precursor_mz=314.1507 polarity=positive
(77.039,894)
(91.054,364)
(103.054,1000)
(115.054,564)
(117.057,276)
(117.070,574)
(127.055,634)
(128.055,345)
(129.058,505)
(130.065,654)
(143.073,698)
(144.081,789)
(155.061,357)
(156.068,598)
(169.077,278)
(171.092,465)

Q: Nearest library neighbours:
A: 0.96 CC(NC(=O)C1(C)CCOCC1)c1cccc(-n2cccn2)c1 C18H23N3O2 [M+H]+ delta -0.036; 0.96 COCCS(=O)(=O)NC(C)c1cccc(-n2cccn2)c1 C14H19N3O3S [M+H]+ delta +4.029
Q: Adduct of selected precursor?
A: [M+H]+
Q: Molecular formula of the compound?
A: C17H19N3O3
Q: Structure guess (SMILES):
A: COC(=O)C1CC1C(=O)NC(C)c1cccc(-n2cccn2)c1
Q: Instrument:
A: Bruker timsTOF Pro 2
Q: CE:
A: 60 eV
Q: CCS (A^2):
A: 168.2
